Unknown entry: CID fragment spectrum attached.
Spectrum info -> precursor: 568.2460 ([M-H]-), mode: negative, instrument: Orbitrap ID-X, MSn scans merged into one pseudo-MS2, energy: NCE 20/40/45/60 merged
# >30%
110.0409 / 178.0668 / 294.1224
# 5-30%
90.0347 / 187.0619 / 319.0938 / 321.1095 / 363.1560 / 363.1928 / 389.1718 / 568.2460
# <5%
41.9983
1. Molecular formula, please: C31H32FN7O3
2. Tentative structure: CN(C)C(=O)c1cc2cnc(Nc3ccc(NC(=O)C4(C(=O)Nc5ccc(F)cc5)CC4)cc3)nc2n1C1CCCC1
3. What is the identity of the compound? CDK9-IN-8
